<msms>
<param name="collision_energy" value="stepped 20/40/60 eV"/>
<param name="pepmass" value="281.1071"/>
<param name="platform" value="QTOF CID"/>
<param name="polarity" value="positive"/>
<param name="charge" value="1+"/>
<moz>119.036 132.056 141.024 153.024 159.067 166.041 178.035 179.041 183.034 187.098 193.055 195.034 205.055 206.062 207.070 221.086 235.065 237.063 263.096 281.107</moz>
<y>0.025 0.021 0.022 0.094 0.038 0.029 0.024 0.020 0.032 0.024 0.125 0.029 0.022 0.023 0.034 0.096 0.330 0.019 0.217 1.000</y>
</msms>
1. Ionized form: [M+H]+
2. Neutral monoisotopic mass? 280.0994
3. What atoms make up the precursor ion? C12H17N4O2S+
4. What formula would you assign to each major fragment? 263.096 C12H15N4OS+, 235.065 C10H11N4OS+, 221.086 C10H13N4S+, 193.055 C8H9N4S+, 153.024 C5H5N4S+
5. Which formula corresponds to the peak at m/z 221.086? C10H13N4S+
6. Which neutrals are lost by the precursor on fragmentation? H2O (water) to 263.096, C4H8O2 (C4H8O2) to 193.055
7. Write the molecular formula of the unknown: C12H16N4O2S
8. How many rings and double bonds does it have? 7
9. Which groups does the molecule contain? lactam; alcohol; aniline nitrogen; thioether; piperidine; pyrimidine
10. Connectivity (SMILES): CC1(O)CCCN(c2ncnc3c2NC(=O)CS3)C1
